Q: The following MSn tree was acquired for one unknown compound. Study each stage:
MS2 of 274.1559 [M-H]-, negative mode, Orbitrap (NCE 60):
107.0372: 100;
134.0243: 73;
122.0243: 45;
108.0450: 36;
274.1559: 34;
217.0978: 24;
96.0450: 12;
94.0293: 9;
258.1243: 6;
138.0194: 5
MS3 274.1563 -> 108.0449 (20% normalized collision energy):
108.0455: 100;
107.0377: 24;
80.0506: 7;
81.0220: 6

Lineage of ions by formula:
C15H20N3O2- -(C9H14N2O)-> C6H6NO-
FORMULA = C15H21N3O2
SMILES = CN1CC2CN(C(=O)Cc3cncc(O)c3)CC2(C)C1
NAME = rac-1-[(3aR,6aS)-3a,5-dimethyl-octahydropyrrolo[3,4-c]pyrrol-2-yl]-2-(5-hydroxypyridin-3-yl)ethan-1-one
